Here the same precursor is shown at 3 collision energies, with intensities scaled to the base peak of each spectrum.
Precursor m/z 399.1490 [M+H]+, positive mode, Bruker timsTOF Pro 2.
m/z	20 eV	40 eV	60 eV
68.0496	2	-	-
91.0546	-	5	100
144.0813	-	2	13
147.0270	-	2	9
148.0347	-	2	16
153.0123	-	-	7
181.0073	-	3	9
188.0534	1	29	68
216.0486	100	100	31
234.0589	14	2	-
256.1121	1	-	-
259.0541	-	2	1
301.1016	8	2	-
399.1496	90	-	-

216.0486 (C12H10NOS+) rules the low-energy spectrum, and 91.0546 (C7H7+) rules the high-energy one.
{"fragments": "216.0486 C12H10NOS+, 188.0534 C11H10NS+, 91.0546 C7H7+", "formula": "C20H22N4O3S", "smiles": "CCc1nnc(C2CC(O)CN2C(=O)c2sc(Cc3ccccc3)nc2C)o1"}
